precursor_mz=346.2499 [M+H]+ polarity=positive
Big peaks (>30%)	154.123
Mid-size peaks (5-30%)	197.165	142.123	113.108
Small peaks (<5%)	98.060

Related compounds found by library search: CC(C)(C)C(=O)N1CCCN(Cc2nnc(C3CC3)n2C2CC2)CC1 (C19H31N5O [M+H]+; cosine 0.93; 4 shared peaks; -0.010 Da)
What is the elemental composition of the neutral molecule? C20H31N3O2
Precursor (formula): C20H32N3O2+
Peak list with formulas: 197.165 C11H21N2O+; 154.123 C9H16NO+; 142.123 C8H16NO+
SMILES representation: C1CCN(C(=O)C(C)(C)C)CCN1CCC(=O)Nc1ccccc1C
Instrument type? Bruker timsTOF Pro 2
Energy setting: 40 eV
Collision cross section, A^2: 185.6
